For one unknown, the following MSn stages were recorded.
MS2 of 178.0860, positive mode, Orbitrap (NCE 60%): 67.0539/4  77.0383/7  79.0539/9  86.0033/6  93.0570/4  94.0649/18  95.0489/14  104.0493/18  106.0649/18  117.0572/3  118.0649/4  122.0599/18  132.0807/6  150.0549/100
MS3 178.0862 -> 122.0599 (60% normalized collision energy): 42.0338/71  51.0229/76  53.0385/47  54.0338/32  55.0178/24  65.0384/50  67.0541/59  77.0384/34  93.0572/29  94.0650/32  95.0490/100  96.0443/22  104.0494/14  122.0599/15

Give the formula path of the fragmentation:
C10H12NO2+ -(C3H4O)-> C7H8NO+
{"adduct": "[M+H]+", "formula": "C10H11NO2", "smiles": "O=C(O)c1ccc2c(c1)CCCN2"}
